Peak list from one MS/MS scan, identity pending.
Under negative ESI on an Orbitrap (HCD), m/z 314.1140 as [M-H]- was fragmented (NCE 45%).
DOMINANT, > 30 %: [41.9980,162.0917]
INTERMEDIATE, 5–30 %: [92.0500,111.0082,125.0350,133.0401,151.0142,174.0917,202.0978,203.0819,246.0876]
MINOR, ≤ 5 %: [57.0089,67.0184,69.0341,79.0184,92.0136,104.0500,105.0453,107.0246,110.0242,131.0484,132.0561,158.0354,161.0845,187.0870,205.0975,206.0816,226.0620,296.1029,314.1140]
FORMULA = C16H17N3O4
SMILES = CCCC(=O)Nc1ccc(C(=O)NNC(=O)c2ccco2)cc1
